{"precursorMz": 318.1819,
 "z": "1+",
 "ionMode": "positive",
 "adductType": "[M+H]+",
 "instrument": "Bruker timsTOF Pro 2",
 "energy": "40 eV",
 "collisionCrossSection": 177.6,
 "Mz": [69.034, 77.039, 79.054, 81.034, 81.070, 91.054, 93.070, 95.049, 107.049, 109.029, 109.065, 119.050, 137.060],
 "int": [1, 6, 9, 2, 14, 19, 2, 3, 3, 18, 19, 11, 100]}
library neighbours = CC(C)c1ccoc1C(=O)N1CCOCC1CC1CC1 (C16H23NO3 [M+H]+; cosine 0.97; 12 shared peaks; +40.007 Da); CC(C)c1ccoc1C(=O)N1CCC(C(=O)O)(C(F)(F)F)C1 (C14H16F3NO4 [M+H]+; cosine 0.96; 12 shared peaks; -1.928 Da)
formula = C17H23N3O3
fragments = 137.060 C8H9O2+, 119.050 C8H7O+, 109.065 C7H9O+, 95.049 C6H7O+, 91.054 C7H7+, 81.070 C6H9+, 79.054 C6H7+, 77.039 C6H5+
smiles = CC(C)c1ccoc1C(=O)NC(c1nc(C2CC2)no1)C(C)C
name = N-[1-(3-cyclopropyl-1,2,4-oxadiazol-5-yl)-2-methylpropyl]-3-(propan-2-yl)furan-2-carboxamide
